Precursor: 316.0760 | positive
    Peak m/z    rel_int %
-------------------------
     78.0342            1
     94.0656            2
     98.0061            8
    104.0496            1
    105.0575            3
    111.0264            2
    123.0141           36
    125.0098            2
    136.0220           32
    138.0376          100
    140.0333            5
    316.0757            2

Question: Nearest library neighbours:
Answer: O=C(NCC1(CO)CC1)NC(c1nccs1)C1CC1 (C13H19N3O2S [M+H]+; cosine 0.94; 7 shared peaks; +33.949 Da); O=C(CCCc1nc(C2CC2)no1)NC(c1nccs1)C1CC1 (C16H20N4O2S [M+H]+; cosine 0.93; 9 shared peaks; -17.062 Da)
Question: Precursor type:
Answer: [M+H]+
Question: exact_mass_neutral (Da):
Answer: 315.0678
Question: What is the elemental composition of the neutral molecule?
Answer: C15H13N3O3S
Question: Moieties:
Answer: amide; furan; thiazole
Question: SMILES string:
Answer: C1(C(NC(=O)c2cc(-c3ccco3)on2)c2nccs2)CC1
Question: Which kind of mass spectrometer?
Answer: Bruker timsTOF Pro 2
Question: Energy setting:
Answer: 20/40/60 eV combined
Question: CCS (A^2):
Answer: 173.2
